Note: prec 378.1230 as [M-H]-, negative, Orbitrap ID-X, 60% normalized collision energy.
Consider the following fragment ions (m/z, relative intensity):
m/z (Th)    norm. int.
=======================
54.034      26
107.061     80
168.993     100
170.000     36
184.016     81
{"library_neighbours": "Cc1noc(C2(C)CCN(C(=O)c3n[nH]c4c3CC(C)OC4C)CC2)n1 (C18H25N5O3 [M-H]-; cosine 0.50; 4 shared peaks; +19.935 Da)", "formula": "C18H22ClN3O4", "smiles": "C1(C)OC(C)Cc2c(C(=O)NCc3cc(Cl)c(OC)c(OC)c3)n[nH]c21"}
